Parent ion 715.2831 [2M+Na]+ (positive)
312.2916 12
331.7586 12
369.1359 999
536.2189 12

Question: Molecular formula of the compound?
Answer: C17H22N4O2S
Question: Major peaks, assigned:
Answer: 369.1359 C17H22N4NaO2S+
Question: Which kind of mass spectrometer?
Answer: Bruker timsTOF Pro 2
Question: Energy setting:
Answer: 40 eV
Question: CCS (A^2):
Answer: 256.4
